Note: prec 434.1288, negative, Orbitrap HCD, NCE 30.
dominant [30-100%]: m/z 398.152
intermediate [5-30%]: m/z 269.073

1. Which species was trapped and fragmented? [M+Cl]-
2. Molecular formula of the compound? C21H22FN3O4
3. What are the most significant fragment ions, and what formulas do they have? 398.152 C21H21FN3O4-
4. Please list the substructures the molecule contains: amide, benzene ring, aryl fluoride
5. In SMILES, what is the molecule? NC(=O)C1(CNC(=O)c2cccc(NC(=O)c3ccc(F)cc3)c2)CCOCC1
